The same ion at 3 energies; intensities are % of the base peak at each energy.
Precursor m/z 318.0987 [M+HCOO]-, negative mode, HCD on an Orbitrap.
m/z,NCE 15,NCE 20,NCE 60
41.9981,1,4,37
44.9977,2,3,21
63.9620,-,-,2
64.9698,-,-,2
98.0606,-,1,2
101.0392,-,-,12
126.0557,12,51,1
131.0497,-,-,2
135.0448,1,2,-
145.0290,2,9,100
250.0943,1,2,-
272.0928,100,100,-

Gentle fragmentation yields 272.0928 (C15H14NO4-) as the main ion, while stronger fragmentation makes 145.0290 (C9H5O2-) the main ion.
Q: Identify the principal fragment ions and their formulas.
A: 272.0928 C15H14NO4-; 145.0290 C9H5O2-; 126.0557 C6H8NO2-; 101.0392 C8H5-; 41.9981 CNO-
Q: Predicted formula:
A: C15H15NO4
Q: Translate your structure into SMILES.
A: O=C(NCC1(O)CCC1)c1cc(=O)c2ccccc2o1
